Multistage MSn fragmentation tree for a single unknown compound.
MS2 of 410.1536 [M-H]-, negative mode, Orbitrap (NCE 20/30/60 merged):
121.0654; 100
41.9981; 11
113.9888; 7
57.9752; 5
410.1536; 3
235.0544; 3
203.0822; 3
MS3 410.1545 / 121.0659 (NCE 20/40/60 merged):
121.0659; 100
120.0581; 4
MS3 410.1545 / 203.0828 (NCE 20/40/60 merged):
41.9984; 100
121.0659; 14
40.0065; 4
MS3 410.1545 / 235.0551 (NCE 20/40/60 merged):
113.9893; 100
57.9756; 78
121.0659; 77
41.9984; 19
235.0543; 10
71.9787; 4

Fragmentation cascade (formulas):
C22H24N3O3S-, minus C14H15N3O2S gives C8H9O-
C22H24N3O3S-, minus C11H13NOS gives C11H11N2O2-
formula	C22H25N3O3S
smiles	Cc1cc(C)c(NC(=O)CSc2nnc(COc3c(C)cccc3C)o2)c(C)c1
